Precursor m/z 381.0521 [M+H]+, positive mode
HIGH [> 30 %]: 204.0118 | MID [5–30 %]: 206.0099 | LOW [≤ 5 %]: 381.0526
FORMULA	C17H11F3N2O3S
SMILES	O=C(Nc1cccc(OC(F)(F)F)c1)c1ccc(-c2cccs2)[nH]c1=O
INSTRUMENT	Bruker timsTOF Pro 2
COLLISION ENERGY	20 eV
CCS	185.8
